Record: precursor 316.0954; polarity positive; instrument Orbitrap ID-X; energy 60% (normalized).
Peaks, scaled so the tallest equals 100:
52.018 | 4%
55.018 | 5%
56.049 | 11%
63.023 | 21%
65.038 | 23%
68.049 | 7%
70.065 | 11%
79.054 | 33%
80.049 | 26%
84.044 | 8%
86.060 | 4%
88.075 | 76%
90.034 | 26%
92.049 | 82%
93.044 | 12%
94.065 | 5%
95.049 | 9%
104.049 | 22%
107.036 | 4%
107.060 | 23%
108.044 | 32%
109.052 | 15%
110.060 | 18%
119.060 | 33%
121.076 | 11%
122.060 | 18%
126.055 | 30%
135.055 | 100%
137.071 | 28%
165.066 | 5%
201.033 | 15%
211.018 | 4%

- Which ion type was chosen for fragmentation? [M+H]+
- What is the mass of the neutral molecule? 315.0889
- What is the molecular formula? C12H17N3O5S
- Anyone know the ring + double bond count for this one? 6
- Output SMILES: O=C(O)c1cccc(CCNS(=O)(=O)N2CCOCC2)n1
